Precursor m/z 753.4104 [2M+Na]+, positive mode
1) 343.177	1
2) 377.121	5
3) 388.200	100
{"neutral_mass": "365.2103", "formula": "C22H27N3O2", "rdbe": "11", "instrument": "Bruker timsTOF Pro 2", "collision_energy": "60 eV", "ccs": "272.4"}
